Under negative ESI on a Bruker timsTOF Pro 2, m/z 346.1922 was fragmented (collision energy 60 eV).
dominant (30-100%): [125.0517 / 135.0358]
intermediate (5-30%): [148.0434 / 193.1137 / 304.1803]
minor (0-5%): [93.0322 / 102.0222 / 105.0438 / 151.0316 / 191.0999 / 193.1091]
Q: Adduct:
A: [M-H]-
Q: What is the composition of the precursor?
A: C19H25FN3O2-
Q: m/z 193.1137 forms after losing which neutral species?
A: C8H11NO2
Q: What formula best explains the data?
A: C19H26FN3O2
Q: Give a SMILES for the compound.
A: CC(=O)N1CCC(C(=O)Nc2cc(F)ccc2N2CCCCC2)CC1
Q: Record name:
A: 1-acetyl-N-[5-fluoro-2-(piperidin-1-yl)phenyl]piperidine-4-carboxamide
